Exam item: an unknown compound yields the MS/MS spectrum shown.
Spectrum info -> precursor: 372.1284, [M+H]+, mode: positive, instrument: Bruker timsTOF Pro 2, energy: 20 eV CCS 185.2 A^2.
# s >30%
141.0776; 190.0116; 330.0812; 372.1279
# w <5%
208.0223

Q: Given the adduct [M+H]+, what is the neutral mass? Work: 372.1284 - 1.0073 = 371.1211 Da.
Mass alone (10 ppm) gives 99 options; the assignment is C15H16F3N5O3, error +1.6 ppm, RDBE 9.
Explaining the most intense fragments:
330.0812 C12H11F3N5O3+, loss of propene (C3H6)
190.0116 C7H3F3NO2+, loss of C8H14N4O
141.0776 C5H9N4O+, loss of C10H8F3NO2
Cleaved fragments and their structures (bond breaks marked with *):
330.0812 *Oc1nc(C(F)(F)F)ccc1C(=O)N1CCn2c(n[nH]c2=O)C1
190.0116 *Oc1nc(C(F)(F)F)ccc1C(*)=O
141.0776 *N1CCn2c(n[nH]c2=O)C1
What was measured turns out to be C1Cn2c(n[nH]c2=O)CN1C(=O)c1ccc(C(F)(F)F)nc1OC(C)C, i.e. C15H16F3N5O3.
